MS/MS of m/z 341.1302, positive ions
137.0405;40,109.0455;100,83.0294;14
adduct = [M+H]+
candidate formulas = C13H25ClN2O4S (+1.7 ppm), C19H17FN2O3 (+1.8 ppm), C15H21F4O2P (+4.1 ppm), C14H23F2O5P (-6.4 ppm); 70 CHNOPSFCl formulas within 10 ppm
formula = C19H17FN2O3
diagnostic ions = 109.0455 = fluorobenzyl
name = N-{4-[(2,5-dioxopyrrolidin-3-yl)methyl]phenyl}-5-fluoro-2-methylbenzamide
smiles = Cc1ccc(F)cc1C(=O)Nc1ccc(CC2CC(=O)NC2=O)cc1
instrument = Bruker timsTOF Pro 2
collision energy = 60 eV
ccs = 176.3
